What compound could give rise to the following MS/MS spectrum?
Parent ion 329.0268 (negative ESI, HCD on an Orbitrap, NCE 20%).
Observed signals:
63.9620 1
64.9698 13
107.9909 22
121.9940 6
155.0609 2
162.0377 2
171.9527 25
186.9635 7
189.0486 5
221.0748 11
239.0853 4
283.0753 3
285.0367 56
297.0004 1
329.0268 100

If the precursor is [M-H]-, then M = 329.0268 + 1.0073 = 330.0341 Da.
Considering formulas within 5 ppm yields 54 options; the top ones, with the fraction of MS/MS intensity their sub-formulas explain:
C12H14N2O5S2 -1.0 ppm, 96%
C10H8F2N6O3S -1.8 ppm, 66%
C10H14ClF2N2O4P -2.1 ppm, 63%
C11H12FN4O3PS -3.3 ppm, 69%
C12H12ClFN4O2S -3.9 ppm, 69%
Note: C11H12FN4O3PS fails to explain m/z 171.9527, but C12H14N2O5S2 accounts for it as C5H2NO2S2-.
Most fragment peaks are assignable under C12H14N2O5S2, so it is kept (-1.0 ppm, RDBE 7).
Given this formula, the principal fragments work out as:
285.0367 C11H13N2O3S2-, loss of carbon dioxide (CO2)
186.9635 C5H3N2O2S2-, loss of C7H10O3
171.9527 C5H2NO2S2-, loss of C7H11NO3
107.9909 C5H2NS-, loss of C7H11NO5S
64.9698 HO2S-, loss of C12H12N2O3S
Substructures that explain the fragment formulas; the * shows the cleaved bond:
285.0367 *C1(OC)CCN(S(=O)(=O)c2ccc(C#N)s2)CC1
186.9635 *N(*)S(=O)(=O)c1ccc(C#N)s1
171.9527 *S(=O)(=O)c1ccc(C#N)s1
107.9909 *c1ccc(C#N)s1
The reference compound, OC(=O)C1(OC)CCN(S(=O)(=O)c2ccc(C#N)s2)CC1, has the formula C12H14N2O5S2.
